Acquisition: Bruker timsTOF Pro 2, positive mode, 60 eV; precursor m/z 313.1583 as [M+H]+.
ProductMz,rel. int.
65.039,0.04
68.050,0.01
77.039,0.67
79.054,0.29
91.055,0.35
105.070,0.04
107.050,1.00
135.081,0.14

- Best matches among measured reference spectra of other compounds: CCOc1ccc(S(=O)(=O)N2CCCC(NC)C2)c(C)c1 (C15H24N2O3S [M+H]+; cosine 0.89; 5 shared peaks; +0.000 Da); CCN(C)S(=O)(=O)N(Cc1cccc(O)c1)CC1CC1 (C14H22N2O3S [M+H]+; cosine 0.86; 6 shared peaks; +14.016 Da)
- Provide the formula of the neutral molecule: C15H24N2O3S
- Fingerprint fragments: 91.055 = benzyl/tropylium; 77.039 = phenyl
- Which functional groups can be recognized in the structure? tertiary amine; sulfonamide; benzene ring; pyrrolidine
- Output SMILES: CCNS(=O)(=O)C1CCN(Cc2cccc(OCC)c2)C1
- What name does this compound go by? 1-[(3-ethoxyphenyl)methyl]-N-ethylpyrrolidine-3-sulfonamide
